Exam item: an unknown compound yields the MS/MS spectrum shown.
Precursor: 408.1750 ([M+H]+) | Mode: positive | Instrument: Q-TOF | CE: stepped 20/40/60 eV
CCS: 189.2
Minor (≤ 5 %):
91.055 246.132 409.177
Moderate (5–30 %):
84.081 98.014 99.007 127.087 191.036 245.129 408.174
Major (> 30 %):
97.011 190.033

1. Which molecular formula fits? C23H25N3O2S
2. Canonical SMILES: O=C(NC1CCCN(C(=O)Cc2ccccc2)C1)c1cccn1Cc1cccs1
